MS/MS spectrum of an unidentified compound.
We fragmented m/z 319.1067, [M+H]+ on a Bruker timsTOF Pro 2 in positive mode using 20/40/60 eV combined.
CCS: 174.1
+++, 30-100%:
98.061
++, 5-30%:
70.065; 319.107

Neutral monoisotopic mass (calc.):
318.0991
m/z 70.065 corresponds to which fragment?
C4H8N+
Identify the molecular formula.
C14H14F4N2O2
In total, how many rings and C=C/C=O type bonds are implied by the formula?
7
Functional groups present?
amide, lactam, benzene ring, trifluoromethyl
Any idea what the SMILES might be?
CN1C(=O)CCC1C(=O)Nc1cccc(C(F)C(F)(F)F)c1
